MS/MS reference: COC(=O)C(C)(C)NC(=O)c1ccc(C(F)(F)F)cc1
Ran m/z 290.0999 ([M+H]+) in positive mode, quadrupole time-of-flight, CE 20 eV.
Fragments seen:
173.021 <896>; 230.080 <999>; 258.073 <89>.
